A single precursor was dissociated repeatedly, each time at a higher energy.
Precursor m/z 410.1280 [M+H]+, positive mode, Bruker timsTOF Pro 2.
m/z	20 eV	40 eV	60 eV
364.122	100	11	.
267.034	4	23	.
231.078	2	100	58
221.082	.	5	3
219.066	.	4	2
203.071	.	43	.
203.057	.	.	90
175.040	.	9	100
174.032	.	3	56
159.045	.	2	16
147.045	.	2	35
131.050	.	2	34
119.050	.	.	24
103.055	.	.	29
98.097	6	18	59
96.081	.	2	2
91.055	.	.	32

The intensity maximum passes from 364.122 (C18H22NO5S+) at low energy to 175.040 (C10H7O3+) at high energy.
Give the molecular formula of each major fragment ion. 364.122 C18H22NO5S+, 267.034 C12H11O5S+, 203.071 C12H11O3+, 175.040 C10H7O3+, 159.045 C10H7O2+, 147.045 C9H7O2+, 131.050 C9H7O+, 103.055 C8H7+. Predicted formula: C19H23NO7S. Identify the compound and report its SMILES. CCOC(=O)c1oc2ccc(S(=O)(=O)N3CCCCCC3C(=O)O)cc2c1C. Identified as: 1-{[2-(ethoxycarbonyl)-3-methyl-1-benzofuran-5-yl]sulfonyl}azepane-2-carboxylic acid.
